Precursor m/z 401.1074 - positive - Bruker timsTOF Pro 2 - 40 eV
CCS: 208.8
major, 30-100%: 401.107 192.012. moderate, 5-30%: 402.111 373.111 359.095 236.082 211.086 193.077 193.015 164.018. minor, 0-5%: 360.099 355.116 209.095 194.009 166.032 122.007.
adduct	[M+H]+
formula	C22H16N4O2S
smiles	O=C1CSc2ccc(C(=O)Nc3cccc(-c4nc5ccccc5[nH]4)c3)cc2N1
